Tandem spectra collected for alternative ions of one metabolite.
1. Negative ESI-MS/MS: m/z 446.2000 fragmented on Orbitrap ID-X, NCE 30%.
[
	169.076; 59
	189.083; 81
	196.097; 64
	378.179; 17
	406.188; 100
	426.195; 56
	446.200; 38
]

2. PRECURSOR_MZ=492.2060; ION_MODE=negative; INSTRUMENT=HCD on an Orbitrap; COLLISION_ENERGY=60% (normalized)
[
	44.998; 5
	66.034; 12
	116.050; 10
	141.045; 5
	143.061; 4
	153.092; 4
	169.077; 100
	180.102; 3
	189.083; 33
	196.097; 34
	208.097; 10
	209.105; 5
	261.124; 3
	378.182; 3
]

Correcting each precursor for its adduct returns 447.2073 from 446.2000 as [M-H]-; 447.2078 from 492.2060 as [M+HCOO]-.
{"formula": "C22H27F2N5O3", "fragments": "from the [M+HCOO]- precursor, 208.097 C11H14NO3-; 196.097 C10H14NO3-; 153.092 C9H13O2-; 116.050 C8H6N-; 44.998 CHO2-", "smiles": "CC(F)(F)c1ccc(Cn2cc(CCNC(=O)C34CCC(C(=O)O)(CC3)CC4)nn2)nc1"}
